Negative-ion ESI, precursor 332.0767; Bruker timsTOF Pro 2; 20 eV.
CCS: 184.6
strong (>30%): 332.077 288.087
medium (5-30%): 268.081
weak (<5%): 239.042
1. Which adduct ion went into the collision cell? [M-H]-
2. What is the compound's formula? C17H16FNO3S
3. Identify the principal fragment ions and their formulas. 288.087 C16H15FNOS-
4. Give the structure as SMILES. c1cc2c(s1)CCN(C(=O)c1ccc(C(=O)O)cc1F)C2CC
